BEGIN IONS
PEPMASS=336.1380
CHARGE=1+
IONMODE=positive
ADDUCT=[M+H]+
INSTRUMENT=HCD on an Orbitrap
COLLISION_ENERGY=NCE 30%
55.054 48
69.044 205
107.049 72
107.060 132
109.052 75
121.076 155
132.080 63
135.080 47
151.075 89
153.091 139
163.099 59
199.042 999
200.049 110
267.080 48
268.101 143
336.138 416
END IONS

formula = C16H21N3O3S
fragments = 268.101 C13H18NO3S+, 199.042 C9H11O3S+, 121.076 C7H9N2+, 107.060 C6H7N2+, 69.044 C3H5N2+
smiles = CCOc1ccc(S(=O)(=O)N2CCCC2c2ncc[nH]2)c(C)c1
